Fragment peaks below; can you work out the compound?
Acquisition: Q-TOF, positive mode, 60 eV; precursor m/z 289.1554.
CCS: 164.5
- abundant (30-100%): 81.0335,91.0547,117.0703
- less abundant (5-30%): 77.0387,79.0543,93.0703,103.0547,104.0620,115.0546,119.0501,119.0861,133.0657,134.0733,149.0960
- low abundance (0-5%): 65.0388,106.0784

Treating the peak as [M+H]+ leaves a neutral of 289.1554 - 1.0073 = 288.1481 Da.
10 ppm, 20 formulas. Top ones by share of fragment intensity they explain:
C9H20N8OS +0.2 ppm, 92%
C16H20N2O3 +2.5 ppm, 100%
C10H21N6O2P +6.1 ppm, 92%
Final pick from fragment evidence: C16H20N2O3, at +2.5 ppm, RDBE 8.
Key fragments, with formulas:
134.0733 C9H10O+, loss of C7H11N2O2
119.0861 C9H11+, loss of C7H10N2O3
117.0703 C9H9+, loss of C7H12N2O3
115.0546 C9H7+, loss of C7H14N2O3
91.0547 C7H7+, loss of C9H14N2O3; benzyl/tropylium
81.0335 C5H5O+, loss of C11H16N2O2
77.0387 C6H5+, loss of C10H16N2O3; phenyl
Annotation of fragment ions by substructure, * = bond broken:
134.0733 *Cc1cc(C)ccc1OC
119.0861 *CCc1cc(C)ccc1*
117.0703 *CCc1cc(C)ccc1*
115.0546 *CCc1cc(C)ccc1*
With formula C16H20N2O3, the structure that explains the spectrum is COc1ccc(C)cc1CCNC(=O)NCc1ccco1.
